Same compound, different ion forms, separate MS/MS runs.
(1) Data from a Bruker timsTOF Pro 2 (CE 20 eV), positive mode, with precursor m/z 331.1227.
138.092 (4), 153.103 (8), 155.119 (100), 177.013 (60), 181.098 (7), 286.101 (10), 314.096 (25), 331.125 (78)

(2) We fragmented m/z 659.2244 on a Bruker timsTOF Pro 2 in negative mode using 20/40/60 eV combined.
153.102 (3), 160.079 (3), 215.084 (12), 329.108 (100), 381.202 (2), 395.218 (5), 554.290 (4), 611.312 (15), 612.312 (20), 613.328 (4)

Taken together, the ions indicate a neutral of 330.1154 from 331.1227 as [M+H]+, 330.1158 from 659.2244 as [2M-H]-.
- Formula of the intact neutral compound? C16H18N4O2S
- Label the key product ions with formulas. from the [M+H]+ precursor, 314.096 C16H16N3O2S+, 286.101 C15H16N3OS+, 177.013 C8H5N2OS+, 155.119 C8H15N2O+, 153.103 C8H13N2O+
- Identify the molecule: rac-(3aR,6aR)-2-[3-(thiophen-3-yl)-1H-pyrazole-4-carbonyl]-octahydrocyclopenta[c]pyrrole-3a-carboxamide
- Connectivity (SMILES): NC(=O)C12CCCC1CN(C(=O)c1c[nH]nc1-c1ccsc1)C2
